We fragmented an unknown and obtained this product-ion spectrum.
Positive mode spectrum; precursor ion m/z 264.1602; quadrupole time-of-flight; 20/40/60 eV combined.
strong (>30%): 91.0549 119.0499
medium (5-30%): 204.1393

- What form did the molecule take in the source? [M+H]+
- The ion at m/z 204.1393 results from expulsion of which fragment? C2H4O2
- Give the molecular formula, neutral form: C15H21NO3
- What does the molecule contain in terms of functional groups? ester, amide, methoxy, benzene ring
- SMILES: C(C)(C)CC(NC(=O)c1cccc(C)c1)C(=O)OC
